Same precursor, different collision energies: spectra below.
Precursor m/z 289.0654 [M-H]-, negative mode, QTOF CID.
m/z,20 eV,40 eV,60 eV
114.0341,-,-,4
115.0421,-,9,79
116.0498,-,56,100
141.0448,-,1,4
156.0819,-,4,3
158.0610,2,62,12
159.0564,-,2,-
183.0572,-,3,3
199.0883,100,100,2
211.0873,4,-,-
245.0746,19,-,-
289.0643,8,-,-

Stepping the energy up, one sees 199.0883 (C12H11N2O-) lose its lead to 116.0498 (C8H6N-).
Question: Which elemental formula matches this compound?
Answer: C14H14N2O3S
Question: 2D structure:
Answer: C1CC(NC(=O)c2cccc3[nH]ccc23)(C(=O)O)CS1
Question: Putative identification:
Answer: 3-(1H-indole-4-amido)thiolane-3-carboxylic acid
